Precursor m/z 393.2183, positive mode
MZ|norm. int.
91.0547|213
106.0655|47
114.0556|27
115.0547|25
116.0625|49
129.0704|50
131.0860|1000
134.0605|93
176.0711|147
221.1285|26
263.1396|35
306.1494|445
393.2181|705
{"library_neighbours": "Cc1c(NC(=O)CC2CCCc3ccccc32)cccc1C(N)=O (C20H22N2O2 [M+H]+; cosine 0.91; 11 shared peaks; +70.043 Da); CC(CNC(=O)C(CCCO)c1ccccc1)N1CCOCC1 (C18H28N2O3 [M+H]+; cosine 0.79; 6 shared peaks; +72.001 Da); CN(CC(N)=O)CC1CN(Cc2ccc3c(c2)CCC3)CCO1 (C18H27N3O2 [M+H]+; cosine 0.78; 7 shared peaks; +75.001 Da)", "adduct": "[M+H]+", "formula": "C24H28N2O3", "neutral_losses": "C4H9NO (morpholine) to 306.1494", "diagnostic_ions": "91.0547 = benzyl/tropylium", "smiles": "Cc1c(NC(=O)CC2CCCc3ccccc32)cccc1C(=O)N1CCOCC1", "instrument": "Bruker timsTOF Pro 2", "collision_energy": "20/40/60 eV combined", "ccs": "198.9"}
